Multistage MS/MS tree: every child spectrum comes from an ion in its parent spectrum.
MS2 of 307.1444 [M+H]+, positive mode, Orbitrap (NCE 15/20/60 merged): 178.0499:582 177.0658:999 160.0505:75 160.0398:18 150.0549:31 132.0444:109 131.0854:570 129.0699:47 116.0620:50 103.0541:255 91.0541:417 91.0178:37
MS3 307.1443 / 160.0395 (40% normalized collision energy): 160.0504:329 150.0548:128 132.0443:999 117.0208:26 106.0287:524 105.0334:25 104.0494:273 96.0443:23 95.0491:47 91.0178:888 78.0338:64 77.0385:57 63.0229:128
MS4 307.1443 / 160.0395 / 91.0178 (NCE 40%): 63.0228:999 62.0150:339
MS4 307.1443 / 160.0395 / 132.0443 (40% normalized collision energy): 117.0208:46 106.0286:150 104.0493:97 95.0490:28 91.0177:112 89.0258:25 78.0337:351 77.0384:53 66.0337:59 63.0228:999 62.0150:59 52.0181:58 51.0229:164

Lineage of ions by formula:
C19H19N2O2+, minus C10H13N gives C9H6NO2+, minus CO gives C8H6NO+
{"formula": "C19H18N2O2", "smiles": "Cc1nc2c(C(=O)NC3(c4ccccc4)CCC3)cccc2o1"}
